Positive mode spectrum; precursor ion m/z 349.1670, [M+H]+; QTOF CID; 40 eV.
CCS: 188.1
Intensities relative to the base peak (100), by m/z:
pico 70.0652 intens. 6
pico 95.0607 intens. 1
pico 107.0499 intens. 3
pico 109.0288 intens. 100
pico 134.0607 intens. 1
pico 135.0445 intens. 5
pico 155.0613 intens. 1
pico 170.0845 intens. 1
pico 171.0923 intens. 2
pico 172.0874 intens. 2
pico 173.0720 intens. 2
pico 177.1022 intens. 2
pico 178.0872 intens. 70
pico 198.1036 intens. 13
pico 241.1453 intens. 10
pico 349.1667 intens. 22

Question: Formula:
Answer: C20H20N4O2
Question: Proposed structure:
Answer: Cc1occc1C(=O)N1CCN(c2ccnc(-c3ccccc3)n2)CC1
